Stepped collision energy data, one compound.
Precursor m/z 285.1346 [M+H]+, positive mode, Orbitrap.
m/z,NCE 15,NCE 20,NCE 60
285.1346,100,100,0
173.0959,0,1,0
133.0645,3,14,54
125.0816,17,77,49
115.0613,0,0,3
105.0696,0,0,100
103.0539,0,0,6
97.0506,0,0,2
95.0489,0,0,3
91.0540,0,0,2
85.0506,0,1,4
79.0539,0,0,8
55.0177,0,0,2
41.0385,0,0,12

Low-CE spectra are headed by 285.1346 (C15H17N4O2+); high-CE spectra are headed by 105.0696 (C8H9+).
- Product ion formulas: 133.0645 C9H9O+; 125.0816 C5H9N4+; 105.0696 C8H9+; 41.0385 C3H5+
- Neutral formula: C15H16N4O2
- Structure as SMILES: O=C(Nc1nncn1C1CC1)C1CCOc2ccccc21
